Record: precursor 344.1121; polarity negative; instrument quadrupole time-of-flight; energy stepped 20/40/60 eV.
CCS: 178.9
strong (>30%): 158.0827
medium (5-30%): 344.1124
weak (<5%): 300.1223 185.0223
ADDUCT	[M-H]-
NEUTRAL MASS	345.1188
CANDIDATE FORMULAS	C13H28ClNO3S2 (-1.6 ppm), C16H18F3NO4 (+1.7 ppm), C12H20FN7S2 (-3.4 ppm), C16H24ClNO3S (+8.2 ppm); 67 CHNOPSFCl formulas within 10 ppm
FORMULA	C16H18F3NO4
PRECURSOR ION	C16H17F3NO4-
SMILES	O=C(O)CN(C(=O)Cc1ccccc1C(F)(F)F)C1CCOCC1
NAME	2-[N-(oxan-4-yl)-2-[2-(trifluoromethyl)phenyl]acetamido]acetic acid
